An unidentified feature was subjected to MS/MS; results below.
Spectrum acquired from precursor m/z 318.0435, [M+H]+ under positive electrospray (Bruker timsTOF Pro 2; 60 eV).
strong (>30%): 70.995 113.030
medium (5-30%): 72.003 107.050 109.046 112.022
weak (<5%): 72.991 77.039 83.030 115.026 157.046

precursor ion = C13H14F2NO2S2+
fragments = 107.050 C7H7O+, 77.039 C6H5+
formula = C13H13F2NO2S2
groups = benzene ring, thiazole
smiles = Cc1nc(CS(=O)Cc2cccc(OC(F)F)c2)cs1
